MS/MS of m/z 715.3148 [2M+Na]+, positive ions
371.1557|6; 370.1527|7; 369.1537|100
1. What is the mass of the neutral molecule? 346.1641
2. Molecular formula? C17H22N4O4
3. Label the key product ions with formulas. 369.1537 C17H22N4NaO4+
4. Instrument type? Bruker timsTOF Pro 2
5. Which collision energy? 40 eV
6. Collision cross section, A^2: 243.9
